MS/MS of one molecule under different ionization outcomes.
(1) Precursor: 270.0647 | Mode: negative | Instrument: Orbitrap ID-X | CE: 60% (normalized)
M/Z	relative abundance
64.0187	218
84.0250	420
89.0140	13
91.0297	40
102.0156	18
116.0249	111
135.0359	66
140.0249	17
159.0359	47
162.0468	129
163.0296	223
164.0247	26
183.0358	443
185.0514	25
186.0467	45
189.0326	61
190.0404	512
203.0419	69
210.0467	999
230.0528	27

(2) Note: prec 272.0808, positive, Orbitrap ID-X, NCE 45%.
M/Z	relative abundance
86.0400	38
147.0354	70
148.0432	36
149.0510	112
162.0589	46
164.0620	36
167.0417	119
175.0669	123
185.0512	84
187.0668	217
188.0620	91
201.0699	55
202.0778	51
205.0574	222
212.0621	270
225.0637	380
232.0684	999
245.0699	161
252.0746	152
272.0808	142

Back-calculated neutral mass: 271.0720 from 270.0647 as [M-H]-, 271.0735 from 272.0808 as [M+H]+.
Question: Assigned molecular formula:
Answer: C12H9F4N3
Question: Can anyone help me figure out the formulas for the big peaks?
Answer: from the [M-H]- precursor, 210.0467 C12H5FN3-; 183.0358 C11H4FN2-; 163.0296 C11H3N2-; 162.0468 C8H5FN3-; 84.0250 C4H3FN-
Question: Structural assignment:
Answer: Fc1ccc2ncnc(NC3CC3C(F)(F)F)c2c1
